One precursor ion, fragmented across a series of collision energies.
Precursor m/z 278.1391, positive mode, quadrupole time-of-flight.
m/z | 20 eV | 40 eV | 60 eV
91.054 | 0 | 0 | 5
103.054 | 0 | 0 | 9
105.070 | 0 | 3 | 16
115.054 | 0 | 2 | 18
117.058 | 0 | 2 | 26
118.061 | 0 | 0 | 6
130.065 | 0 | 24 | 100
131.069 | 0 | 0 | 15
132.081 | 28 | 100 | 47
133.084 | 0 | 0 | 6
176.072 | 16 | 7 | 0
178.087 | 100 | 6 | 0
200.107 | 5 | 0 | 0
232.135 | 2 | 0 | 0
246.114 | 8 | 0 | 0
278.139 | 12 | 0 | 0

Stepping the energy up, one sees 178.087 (C10H12NO2+) lose its lead to 130.065 (C9H8N+).
adduct: [M+H]+
formula: C15H19NO4
smiles: COC(C)CC(=O)N1Cc2ccccc2CC1C(=O)O
name: 2-(3-methoxybutanoyl)-1,2,3,4-tetrahydroisoquinoline-3-carboxylic acid
